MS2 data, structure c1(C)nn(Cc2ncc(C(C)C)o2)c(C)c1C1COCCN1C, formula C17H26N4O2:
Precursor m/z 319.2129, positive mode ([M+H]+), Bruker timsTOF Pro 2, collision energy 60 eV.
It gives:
M/Z	Relative intensity
80.051	1000
81.058	935
82.066	564
94.066	898
96.082	566
109.076	357
123.093	542
124.077	490
Ion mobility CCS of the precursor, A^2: 184.1
